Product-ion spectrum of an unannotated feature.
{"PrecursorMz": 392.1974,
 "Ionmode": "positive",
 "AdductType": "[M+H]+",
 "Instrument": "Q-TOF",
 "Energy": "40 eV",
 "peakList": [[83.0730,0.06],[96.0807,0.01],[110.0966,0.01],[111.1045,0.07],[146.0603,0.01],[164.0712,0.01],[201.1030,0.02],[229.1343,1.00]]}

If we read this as [M+H]+, the neutral should be 392.1974 - 1.0073 = 391.1901 Da.
Elemental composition C23H25N3O3 (+1.4 ppm, RDBE 13), picked from 80 formulas within 10 ppm.
Main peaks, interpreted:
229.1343 C14H17N2O+, loss of C9H9NO2
111.1045 C7H13N+, loss of C16H13N2O3
83.0730 C5H9N+, loss of C18H17N2O3
Suggested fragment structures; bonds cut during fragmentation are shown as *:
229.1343 *C1CCCCN1CCOc1cccc(C#N)c1
111.1045 *CCN1CCCCC1*
83.0730 *C1CCCCN1*
All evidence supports C23H25N3O3 with the connectivity N#Cc1cccc(OCCN2CCCCC2C(=O)Nc2ccc3c(c2)CCO3)c1.
Any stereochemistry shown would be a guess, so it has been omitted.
